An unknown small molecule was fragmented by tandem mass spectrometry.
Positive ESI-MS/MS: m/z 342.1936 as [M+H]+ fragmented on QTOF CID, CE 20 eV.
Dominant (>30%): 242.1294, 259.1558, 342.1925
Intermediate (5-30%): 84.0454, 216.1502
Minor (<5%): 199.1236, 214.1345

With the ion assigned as [M+H]+, the free molecule has mass 342.1936 - 1.0073 = 341.1863.
Filtering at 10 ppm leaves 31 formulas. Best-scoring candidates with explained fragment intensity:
C9H25FN9O2P +3.0 ppm, 100%
C18H23N5O2 +3.4 ppm, 100%
C13H23F4N5O +7.2 ppm, 100%
Parsimony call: C18H23N5O2 (+3.4 ppm, RDBE 10) beats C13H23F4N5O, which covers the fragments equally but needs more heteroatom kinds.
Fragment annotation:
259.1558 C14H19N4O+, loss of C4H5NO
242.1294 C14H16N3O+, loss of C4H8N2O
216.1502 C13H18N3+, loss of C5H6N2O2
84.0454 C4H6NO+, loss of C14H18N4O
Formula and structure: C18H23N5O2; CCCc1c(NC(=O)NC2CNC(=O)C2)cnn1-c1ccc(C)cc1
